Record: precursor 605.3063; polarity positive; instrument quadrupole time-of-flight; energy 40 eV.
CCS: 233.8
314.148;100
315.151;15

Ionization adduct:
[2M+Na]+
What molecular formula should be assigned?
C15H21N3O3
